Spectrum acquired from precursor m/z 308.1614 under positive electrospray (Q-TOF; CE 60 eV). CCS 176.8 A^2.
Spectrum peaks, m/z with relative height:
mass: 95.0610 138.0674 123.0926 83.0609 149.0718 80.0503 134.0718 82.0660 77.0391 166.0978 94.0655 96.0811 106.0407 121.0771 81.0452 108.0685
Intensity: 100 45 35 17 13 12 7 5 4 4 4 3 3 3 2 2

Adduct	[M+H]+
Neutral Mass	307.1532
Precursor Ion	C15H22N3O4+
Formula	C15H21N3O4
Rdbe	7
Groups	carboxylic acid, amide, pyrazole
Smiles	Cn1nc(C(=O)NC2(CC(=O)O)CCOCC2)cc1C1CC1
